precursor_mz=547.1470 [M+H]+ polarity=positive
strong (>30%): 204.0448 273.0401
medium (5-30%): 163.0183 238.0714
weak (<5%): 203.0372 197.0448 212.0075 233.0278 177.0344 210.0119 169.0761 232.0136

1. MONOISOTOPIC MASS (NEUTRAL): 546.1394
2. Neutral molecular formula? C25H22ClF3N6O3
3. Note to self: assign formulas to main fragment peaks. 273.0401 C12H9ClF3N2+, 233.0278 C12H7ClFN2+, 203.0372 C11H8ClN2+
4. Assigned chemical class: Organic acids and derivatives > Carboxylic acids and derivatives > Amino acids, peptides, and analogues
5. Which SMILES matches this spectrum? Cc1ccn(-c2cc(Cl)ccc2C(Oc2cc(-c3ccc(CC(N)C(=O)O)cc3)nc(N)n2)C(F)(F)F)n1
6. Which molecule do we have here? Telotristat
7. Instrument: Orbitrap ID-X
8. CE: NCE 60%
